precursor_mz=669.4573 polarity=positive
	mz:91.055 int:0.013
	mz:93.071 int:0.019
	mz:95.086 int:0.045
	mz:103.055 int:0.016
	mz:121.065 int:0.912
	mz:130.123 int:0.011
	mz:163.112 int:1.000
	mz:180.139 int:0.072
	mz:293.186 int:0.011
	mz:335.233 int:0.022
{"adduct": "[2M+H]+", "neutral_mass": "334.2256", "formula": "C19H30N2O3", "precursor_ion": "C38H61N4O6+", "fragments": "180.139 C11H18NO+; 163.112 C11H15O+; 121.065 C8H9O+; 95.086 C7H11+", "groups": "alcohol, urea, benzene ring", "smiles": "CC(C)Oc1ccc(CCNC(=O)NC2CCC(CO)CC2)cc1", "instrument": "Bruker timsTOF Pro 2", "collision_energy": "60 eV", "ccs": "270.8"}
